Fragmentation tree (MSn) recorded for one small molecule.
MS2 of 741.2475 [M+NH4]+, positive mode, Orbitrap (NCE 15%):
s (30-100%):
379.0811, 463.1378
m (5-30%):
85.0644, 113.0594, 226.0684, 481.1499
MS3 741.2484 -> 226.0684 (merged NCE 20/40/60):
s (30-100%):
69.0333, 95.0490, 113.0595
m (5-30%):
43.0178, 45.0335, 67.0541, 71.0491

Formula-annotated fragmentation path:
C34H40F3N2O13+ -(C26H29NO10)-> C8H11F3NO3+
Question: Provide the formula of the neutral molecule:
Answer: C34H36F3NO13
Question: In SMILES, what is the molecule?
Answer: CCCCC(=O)OCC(=O)C1(O)Cc2c(O)c3c(c(O)c2C(OC2CC(NC(=O)C(F)(F)F)C(O)C(C)O2)C1)C(=O)c1c(OC)cccc1C3=O
Question: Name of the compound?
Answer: Valrubicin
